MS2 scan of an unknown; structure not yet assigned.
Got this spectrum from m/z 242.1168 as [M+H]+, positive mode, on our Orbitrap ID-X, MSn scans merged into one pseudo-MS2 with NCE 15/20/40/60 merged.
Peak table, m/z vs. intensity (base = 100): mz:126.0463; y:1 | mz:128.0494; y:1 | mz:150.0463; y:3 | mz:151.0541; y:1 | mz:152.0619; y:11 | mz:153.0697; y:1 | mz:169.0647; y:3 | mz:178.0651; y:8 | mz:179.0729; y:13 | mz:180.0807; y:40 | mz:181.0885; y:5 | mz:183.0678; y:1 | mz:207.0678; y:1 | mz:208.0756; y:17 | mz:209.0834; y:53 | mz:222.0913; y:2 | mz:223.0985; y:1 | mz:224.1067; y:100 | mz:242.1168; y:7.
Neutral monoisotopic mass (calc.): 241.1103. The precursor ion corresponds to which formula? C15H16NO2+. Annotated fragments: 224.1067 C15H14NO+, 209.0834 C14H11NO+, 208.0756 C14H10NO+, 180.0807 C13H10N+, 179.0729 C13H9N+. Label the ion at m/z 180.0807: C13H10N+. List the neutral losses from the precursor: H2O (water) to 224.1067. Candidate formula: C15H15NO2. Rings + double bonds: 9. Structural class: Benzoic acids and derivatives. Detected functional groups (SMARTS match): carboxylic acid; aniline nitrogen; benzene ring. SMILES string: c1ccc(Nc2cccc(C)c2C)c(C(=O)O)c1. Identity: mefenamic acid.
